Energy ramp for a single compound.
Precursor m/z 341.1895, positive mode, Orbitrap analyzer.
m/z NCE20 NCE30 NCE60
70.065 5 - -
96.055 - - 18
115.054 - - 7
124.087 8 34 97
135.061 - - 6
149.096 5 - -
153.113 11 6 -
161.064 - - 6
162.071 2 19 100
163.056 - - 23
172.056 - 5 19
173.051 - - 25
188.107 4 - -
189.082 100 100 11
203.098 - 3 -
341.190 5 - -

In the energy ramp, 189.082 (C11H10FN2+) starts as the base peak and 162.071 (C10H9FN+) ends as it.
Q: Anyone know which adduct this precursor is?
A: [M+H]+
Q: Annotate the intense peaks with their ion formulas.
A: 189.082 C11H10FN2+; 173.051 C10H6FN2+; 172.056 C11H7FN+; 162.071 C10H9FN+; 153.113 C7H13N4+; 124.087 C6H10N3+; 96.055 C4H6N3+
Q: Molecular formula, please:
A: C18H21FN6
Q: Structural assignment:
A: CCn1nc(C)c(CN2CCc3[nH]cnc3C2c2ccc(F)cc2)n1
